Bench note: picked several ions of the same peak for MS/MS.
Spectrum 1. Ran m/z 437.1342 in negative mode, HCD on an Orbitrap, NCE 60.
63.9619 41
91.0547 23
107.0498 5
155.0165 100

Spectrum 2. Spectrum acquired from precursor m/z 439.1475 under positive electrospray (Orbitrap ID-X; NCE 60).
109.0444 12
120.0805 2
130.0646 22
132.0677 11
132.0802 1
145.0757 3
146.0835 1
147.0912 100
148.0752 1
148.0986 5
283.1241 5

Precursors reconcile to 438.1415 from 437.1342 as [M-H]-, 438.1402 from 439.1475 as [M+H]+.
What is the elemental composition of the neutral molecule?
C24H23FN2O3S
For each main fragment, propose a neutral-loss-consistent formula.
from the [M+H]+ precursor, 283.1241 C17H16FN2O+, 148.0986 C9H12N2+, 147.0912 C9H11N2+, 130.0646 C9H8N+, 109.0444 C7H6F+
2D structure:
Cc1ccc(S(=O)(=O)N2CCCc3cc(NC(=O)Cc4ccc(F)cc4)ccc32)cc1
